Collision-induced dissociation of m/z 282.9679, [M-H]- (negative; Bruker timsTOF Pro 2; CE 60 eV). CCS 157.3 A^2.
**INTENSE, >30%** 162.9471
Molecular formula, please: C11H6Cl2N2O3. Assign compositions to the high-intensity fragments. 162.9471 C4HCl2N2O-. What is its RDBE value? 9. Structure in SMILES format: O=C(O)c1ccccc1-n1ncc(Cl)c(Cl)c1=O.
